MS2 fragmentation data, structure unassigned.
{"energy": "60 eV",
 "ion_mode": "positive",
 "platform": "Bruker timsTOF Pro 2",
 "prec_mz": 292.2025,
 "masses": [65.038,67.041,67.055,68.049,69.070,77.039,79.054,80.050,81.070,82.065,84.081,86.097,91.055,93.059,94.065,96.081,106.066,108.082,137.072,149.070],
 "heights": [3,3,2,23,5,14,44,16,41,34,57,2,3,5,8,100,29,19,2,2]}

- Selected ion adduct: [M+H]+
- Molecular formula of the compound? C16H25N3O2
- Substructures: alcohol; urea; piperidine
- Molecular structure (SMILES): O=C(NC1CCC(O)CC1)N1CCC(n2cccc2)CC1
